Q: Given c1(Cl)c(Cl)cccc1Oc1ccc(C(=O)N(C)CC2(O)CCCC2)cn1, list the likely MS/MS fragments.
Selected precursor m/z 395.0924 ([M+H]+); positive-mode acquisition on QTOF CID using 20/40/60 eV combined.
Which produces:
MZ=203.0146, relInt=26
MZ=237.9833, relInt=11
MZ=251.9992, relInt=9
MZ=265.9782, relInt=96
MZ=267.9855, relInt=10
MZ=297.0199, relInt=16
MZ=377.0831, relInt=49
MZ=395.0939, relInt=100
